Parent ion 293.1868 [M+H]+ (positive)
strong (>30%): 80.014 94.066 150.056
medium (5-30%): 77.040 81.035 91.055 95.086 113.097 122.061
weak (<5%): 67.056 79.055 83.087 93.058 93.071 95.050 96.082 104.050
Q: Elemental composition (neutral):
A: C16H24N2O3
Q: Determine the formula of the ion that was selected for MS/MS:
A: C16H25N2O3+
Q: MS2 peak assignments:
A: 150.056 C8H8NO2+; 122.061 C7H8NO+; 113.097 C7H13O+; 95.086 C7H11+; 94.066 C6H8N+; 81.035 C5H5O+; 80.014 C4H2NO+; 67.056 C5H7+
Q: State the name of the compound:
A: N-methyl-N-[2-(oxan-4-yl)ethyl]-4,5,6,7-tetrahydro-2,1-benzoxazole-3-carboxamide
Q: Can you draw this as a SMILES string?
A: CN(CCC1CCOCC1)C(=O)c1onc2c1CCCC2
Q: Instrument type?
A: Bruker timsTOF Pro 2
Q: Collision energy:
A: 60 eV
Q: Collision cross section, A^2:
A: 173.1
